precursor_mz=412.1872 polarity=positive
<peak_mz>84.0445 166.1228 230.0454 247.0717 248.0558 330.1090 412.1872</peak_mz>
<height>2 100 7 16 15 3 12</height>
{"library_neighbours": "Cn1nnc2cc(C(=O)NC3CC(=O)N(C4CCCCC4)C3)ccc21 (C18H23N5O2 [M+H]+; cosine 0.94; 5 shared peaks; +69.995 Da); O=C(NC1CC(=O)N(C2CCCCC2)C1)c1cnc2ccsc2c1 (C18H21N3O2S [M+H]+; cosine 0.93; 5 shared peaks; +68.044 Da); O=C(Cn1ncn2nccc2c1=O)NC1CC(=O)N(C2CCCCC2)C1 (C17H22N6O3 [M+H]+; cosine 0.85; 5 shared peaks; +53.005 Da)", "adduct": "[M+H]+", "formula": "C22H25N3O5", "fragments": "330.1090 C16H16N3O5+; 247.0717 C12H11N2O4+; 230.0454 C12H8NO4+; 166.1228 C10H16NO+", "smiles": "O=C(NC1CC(=O)N(C2CCCCC2)C1)c1ncoc1-c1ccc2c(c1)OCCO2", "instrument": "Orbitrap ID-X", "collision_energy": "NCE 20%"}
